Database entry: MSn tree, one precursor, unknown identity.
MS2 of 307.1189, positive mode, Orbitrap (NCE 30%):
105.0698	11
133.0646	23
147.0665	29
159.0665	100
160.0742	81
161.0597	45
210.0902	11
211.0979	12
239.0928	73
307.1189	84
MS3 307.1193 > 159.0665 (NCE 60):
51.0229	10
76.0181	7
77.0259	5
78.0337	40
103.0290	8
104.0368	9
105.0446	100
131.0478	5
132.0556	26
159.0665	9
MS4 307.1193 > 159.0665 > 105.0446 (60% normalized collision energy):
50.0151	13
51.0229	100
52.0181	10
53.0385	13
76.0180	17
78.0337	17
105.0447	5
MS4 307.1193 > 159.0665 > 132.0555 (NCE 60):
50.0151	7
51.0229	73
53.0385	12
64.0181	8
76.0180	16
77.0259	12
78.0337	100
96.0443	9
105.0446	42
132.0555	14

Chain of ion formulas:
C17H15N4O2+ -(C9H8O2)-> C8H7N4+ -(C2H2N2)-> C6H5N2+
C17H15N4O2+ -(C9H8O2)-> C8H7N4+ -(CHN)-> C7H6N3+
adduct: [M+H]+
formula: C17H14N4O2
smiles: c1coc(C(CNc2ncnc3cnccc23)c2ccco2)c1
